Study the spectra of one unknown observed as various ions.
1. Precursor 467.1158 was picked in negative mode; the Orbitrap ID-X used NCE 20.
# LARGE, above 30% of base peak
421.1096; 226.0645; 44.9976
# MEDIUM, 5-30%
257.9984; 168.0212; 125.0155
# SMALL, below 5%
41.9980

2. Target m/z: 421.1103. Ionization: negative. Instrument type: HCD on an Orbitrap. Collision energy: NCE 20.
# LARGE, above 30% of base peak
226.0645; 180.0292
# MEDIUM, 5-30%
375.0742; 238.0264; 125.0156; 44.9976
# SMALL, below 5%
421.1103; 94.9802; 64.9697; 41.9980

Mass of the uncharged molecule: 422.1176 from 467.1158 as [M+HCOO]-, 422.1176 from 421.1103 as [M-H]-.
Formula:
C19H23ClN4O3S
Which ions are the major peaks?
from the [M+HCOO]- precursor, 421.1096 C19H22ClN4O3S-; 41.9980 CNO-
Propose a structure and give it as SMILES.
C1CN(S(=O)(=O)CCNC(=O)Cc2ccccc2Cl)CCN1c1ccccn1
